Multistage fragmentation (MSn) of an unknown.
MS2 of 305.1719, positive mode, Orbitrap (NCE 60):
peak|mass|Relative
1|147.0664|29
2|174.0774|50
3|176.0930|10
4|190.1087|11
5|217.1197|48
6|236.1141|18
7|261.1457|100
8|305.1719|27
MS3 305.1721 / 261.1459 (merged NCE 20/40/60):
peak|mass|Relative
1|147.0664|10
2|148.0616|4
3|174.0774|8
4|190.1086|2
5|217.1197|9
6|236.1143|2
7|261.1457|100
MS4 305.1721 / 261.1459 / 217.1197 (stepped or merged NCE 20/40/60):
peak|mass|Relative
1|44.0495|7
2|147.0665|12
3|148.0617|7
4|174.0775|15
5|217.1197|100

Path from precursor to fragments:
C14H21N6O2+, minus C2H4O gives C12H17N6O+, minus C2H4O gives C10H13N6+
{"adduct": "[M+H]+", "formula": "C14H20N6O2", "smiles": "Cn1ncc2c(N3CCOCC3)nc(N3CCOCC3)nc21"}
